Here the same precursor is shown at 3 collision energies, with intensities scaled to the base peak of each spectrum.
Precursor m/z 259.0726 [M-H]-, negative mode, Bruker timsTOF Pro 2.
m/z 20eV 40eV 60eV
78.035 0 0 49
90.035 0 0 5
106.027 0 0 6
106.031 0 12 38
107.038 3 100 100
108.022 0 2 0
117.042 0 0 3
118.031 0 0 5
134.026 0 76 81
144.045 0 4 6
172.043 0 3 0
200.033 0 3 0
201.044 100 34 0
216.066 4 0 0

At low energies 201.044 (C11H7NO3-) dominates the spectrum; 107.038 (C6H5NO-) does so at high energies.
Q: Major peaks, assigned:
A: 201.044 C11H7NO3-, 134.026 C7H4NO2-, 107.038 C6H5NO-, 106.031 C6H4NO-, 78.035 C5H4N-
Q: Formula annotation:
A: C13H12N2O4
Q: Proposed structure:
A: NC(=O)COc1ccc(NC(=O)c2ccoc2)cc1
Q: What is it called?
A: N-[4-(carbamoylmethoxy)phenyl]furan-3-carboxamide
